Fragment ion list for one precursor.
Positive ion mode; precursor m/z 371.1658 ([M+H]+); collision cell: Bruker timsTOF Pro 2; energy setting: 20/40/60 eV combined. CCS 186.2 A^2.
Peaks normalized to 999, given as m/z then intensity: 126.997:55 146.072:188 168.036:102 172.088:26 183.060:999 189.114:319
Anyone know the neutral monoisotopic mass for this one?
370.1576
Calculated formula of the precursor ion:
C18H23N6OS+
Which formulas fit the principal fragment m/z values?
189.114 C10H13N4+; 183.060 C8H11N2OS+; 146.072 C8H8N3+; 126.997 C4H3N2OS+
Formula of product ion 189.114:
C10H13N4+
Which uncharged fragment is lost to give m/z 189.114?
C8H10N2OS
Candidate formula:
C18H22N6OS
Note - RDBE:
11
Which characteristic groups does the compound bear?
aniline nitrogen; nitrile; urea; pyridine; piperazine; thiazole
Suggested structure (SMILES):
CC(C)(C)c1cnc(NC(=O)N2CCN(c3ccc(C#N)cn3)CC2)s1
